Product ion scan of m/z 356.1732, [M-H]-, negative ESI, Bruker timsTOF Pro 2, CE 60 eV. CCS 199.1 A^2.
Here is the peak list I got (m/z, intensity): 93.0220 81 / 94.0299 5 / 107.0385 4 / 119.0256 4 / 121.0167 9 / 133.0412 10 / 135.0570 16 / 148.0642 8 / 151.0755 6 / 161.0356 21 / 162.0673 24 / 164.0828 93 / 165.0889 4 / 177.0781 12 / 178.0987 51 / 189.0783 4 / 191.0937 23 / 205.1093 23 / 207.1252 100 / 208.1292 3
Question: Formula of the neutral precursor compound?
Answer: C18H23N5O3
Question: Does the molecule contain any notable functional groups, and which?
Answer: amide; phenol; aniline nitrogen; pyridine; pyrrolidine; pyrimidine
Question: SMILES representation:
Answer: CCOc1ccc(C(=O)N2CCC(c3cc(O)nc(N(C)C)n3)C2)cn1
Question: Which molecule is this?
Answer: 2-(dimethylamino)-6-[1-(6-ethoxypyridine-3-carbonyl)pyrrolidin-3-yl]pyrimidin-4-ol
